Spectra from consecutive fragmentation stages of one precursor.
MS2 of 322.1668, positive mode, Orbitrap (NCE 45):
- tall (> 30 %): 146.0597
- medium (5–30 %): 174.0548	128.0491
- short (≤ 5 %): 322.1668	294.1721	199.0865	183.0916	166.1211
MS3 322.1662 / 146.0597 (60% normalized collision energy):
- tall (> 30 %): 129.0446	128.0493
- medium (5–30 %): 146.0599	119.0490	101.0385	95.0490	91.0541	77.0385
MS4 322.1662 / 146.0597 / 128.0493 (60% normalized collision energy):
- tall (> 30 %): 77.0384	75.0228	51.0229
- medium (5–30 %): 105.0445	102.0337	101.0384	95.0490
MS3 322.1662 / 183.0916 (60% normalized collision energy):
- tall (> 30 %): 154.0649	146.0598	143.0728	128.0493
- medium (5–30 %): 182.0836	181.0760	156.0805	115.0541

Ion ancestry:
C18H20N5O+, minus C6H9N3O gives C12H11N2+
- By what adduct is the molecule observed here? [M+H]+
- Molecular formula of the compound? C18H19N5O
- Inferred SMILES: CC(C)c1nnc2n1CCN(C(=O)c1ccc3ccccc3n1)C2
- Proposed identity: 2-[3-(PROPAN-2-YL)-5H,6H,7H,8H-[1,2,4]TRIAZOLO[4,3-A]PYRAZINE-7-CARBONYL]QUINOLINE
